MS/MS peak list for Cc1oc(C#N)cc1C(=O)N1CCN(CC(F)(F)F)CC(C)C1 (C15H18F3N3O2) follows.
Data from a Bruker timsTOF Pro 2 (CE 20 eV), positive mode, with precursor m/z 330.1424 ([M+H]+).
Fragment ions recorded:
weak (0-5%): 195.111 [C8H14F3N2+]; 197.127 [C8H16F3N2+]; 231.113 [C13H15N2O2+]
medium (5-30%): 152.069 [C6H9F3N+]; 287.101 [C13H14F3N2O2+]
strong (30-100%): 134.024 [C7H4NO2+]; 205.098 [C11H13N2O2+]; 330.143 [C15H19F3N3O2+]
